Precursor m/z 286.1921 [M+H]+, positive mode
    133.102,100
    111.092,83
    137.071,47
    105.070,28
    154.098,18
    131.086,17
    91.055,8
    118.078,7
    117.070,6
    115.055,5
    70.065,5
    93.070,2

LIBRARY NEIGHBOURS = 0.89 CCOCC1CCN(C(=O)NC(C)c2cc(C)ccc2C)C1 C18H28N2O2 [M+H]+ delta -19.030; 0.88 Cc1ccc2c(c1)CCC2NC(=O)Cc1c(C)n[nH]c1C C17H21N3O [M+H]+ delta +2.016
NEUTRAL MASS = 285.1841
FORMULA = C17H23N3O
NAME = N-[1-(2,5-dimethylphenyl)ethyl]-1,3,5-trimethyl-1H-pyrazole-4-carboxamide
SMILES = Cc1ccc(C)c(C(C)NC(=O)c2c(C)nn(C)c2C)c1
INSTRUMENT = Bruker timsTOF Pro 2
COLLISION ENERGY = 40 eV
CCS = 178.2
